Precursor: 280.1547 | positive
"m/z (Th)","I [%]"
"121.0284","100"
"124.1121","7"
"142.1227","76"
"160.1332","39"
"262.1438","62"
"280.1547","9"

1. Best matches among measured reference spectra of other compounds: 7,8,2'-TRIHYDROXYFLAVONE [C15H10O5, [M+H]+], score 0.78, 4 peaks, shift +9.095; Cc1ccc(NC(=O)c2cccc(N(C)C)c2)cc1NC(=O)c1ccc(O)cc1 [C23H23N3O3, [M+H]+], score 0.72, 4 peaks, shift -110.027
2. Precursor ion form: [M+H]+
3. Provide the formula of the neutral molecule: C15H21NO4
4. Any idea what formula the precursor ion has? C15H22NO4+
5. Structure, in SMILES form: O=C(O)CCCCCCCNC(=O)c1ccccc1O
6. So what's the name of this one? Salcaprozic acid
7. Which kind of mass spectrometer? Orbitrap ID-X
8. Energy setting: NCE 15%
